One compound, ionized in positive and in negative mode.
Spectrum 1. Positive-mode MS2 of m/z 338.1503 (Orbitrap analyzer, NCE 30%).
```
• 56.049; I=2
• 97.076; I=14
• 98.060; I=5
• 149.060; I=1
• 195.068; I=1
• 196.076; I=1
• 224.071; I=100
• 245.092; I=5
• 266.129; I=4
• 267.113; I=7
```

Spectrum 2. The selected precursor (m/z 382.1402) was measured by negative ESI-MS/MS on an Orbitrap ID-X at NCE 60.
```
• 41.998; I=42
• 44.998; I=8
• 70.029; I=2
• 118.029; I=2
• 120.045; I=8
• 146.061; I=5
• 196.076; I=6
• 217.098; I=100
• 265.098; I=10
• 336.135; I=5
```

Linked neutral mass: 337.1430 from 338.1503 as [M+H]+; 337.1420 from 382.1402 as [M+HCOO]-
{"formula": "C19H19N3O3", "fragments": "from the [M+HCOO]- precursor, 265.098 C16H13N2O2-; 217.098 C12H13N2O2-; 196.076 C13H10NO-; 120.045 C7H6NO-; 41.998 CNO-", "smiles": "O=C1CCN(C(=O)c2ccc(C(=O)Nc3ccccc3)cc2)CCN1"}
